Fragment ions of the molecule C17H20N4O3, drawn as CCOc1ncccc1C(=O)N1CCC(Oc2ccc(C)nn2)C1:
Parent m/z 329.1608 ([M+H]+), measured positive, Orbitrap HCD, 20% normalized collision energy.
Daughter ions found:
(70.0647, 35)
(111.0549, 5)
(122.0235, 4)
(139.0864, 19)
(140.0340, 20)
(150.0547, 100)
(163.0866, 11)
(191.0815, 64)
(219.1132, 19)
(329.1608, 7)
